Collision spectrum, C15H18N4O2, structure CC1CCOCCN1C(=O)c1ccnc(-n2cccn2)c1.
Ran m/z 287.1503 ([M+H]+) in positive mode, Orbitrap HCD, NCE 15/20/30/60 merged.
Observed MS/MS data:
#MZ;intensity;Annotation
55.0541;0.04;C4H7+
69.0444;0.09;C3H5N2+
90.0336;0.03;C6H4N+
117.0446;0.07;C7H5N2+
117.0570;0.03;
135.0552;0.03;C7H7N2O+
144.0555;0.70;C8H6N3+
145.0634;0.04;C8H7N3+
172.0506;0.12;C9H6N3O+
187.0980;0.02;C10H11N4+
215.0929;0.17;C11H11N4O+
233.1034;0.09;C11H13N4O2+
287.1504;1.00;C15H19N4O2+
